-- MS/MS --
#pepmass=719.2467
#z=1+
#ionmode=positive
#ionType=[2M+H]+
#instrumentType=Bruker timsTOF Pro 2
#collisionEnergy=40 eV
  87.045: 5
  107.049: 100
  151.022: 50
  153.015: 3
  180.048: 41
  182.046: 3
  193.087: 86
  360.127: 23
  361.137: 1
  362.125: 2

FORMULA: C19H21NO4S
PRECURSOR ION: C38H43N2O8S2+
SMILES: O=C(O)CCCOc1ccc(CNC(=O)c2cc3c(s2)CCC3)cc1
